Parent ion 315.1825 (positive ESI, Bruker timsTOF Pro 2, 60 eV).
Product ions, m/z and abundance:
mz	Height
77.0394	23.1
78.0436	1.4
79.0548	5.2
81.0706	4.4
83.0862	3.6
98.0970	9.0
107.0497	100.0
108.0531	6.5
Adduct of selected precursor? [M+H]+. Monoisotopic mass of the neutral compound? 314.1743. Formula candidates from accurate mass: C12H25F3N4S (+0.1 ppm), C9H24ClFN8O (+2.1 ppm), C17H22N4O2 (+3.0 ppm), C12H23ClN8 (+5.7 ppm), C11H27ClN4O4 (+10.0 ppm); 28 CHNOPSFCl formulas within 10 ppm. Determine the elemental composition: C17H22N4O2. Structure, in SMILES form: O=C(Cn1ccnn1)N(Cc1ccc(O)cc1)C1CCCCC1. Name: N-cyclohexyl-N-[(4-hydroxyphenyl)methyl]-2-(1H-1,2,3-triazol-1-yl)acetamide.
